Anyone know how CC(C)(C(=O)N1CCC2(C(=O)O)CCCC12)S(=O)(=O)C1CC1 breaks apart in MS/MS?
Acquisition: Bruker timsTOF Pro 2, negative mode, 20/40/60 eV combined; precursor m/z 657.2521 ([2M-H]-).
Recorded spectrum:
**abundant [over 30%]** 328.122
**less abundant [5 to 30%]** 107.017 147.049 284.133
**low abundance [up to 5%]** 105.001
Ion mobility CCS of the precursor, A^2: 243.9
